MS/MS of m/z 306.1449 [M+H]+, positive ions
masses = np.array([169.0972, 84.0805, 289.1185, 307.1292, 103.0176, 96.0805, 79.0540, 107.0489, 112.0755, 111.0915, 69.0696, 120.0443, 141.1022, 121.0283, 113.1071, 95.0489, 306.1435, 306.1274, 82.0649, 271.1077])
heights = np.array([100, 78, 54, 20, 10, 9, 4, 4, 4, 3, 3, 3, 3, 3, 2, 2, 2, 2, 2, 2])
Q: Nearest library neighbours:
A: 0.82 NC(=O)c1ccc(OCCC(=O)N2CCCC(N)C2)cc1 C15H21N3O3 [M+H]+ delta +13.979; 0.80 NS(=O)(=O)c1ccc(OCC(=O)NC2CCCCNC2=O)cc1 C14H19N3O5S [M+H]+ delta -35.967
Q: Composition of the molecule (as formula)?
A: C15H19N3O4
Q: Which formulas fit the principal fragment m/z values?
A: 289.1185 C15H17N2O4+; 169.0972 C8H13N2O2+; 112.0755 C6H10NO+; 107.0489 C7H7O+; 103.0176 C7H3O+; 96.0805 C6H10N+; 84.0805 C5H10N+; 79.0540 C6H7+
Q: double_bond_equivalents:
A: 8
Q: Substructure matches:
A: amide, lactam, benzene ring
Q: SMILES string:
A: CC1CCNC(=O)C1NC(=O)COc1ccc(C(N)=O)cc1
Q: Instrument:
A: Orbitrap ID-X
Q: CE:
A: NCE 15/20/60 merged
